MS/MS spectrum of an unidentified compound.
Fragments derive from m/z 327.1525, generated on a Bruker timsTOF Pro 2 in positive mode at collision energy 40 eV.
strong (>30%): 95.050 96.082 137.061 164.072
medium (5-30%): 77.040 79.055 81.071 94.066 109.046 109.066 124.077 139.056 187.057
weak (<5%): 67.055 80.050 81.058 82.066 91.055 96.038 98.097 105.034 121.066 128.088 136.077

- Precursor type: [M+H]+
- Assigned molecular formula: C16H20F2N2O3
- Annotated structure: C=C1CCN(C(=O)NCc2cc(OC)ccc2OC(F)F)CC1
- Structure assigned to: N-{[2-(difluoromethoxy)-5-methoxyphenyl]methyl}-4-methylidenepiperidine-1-carboxamide
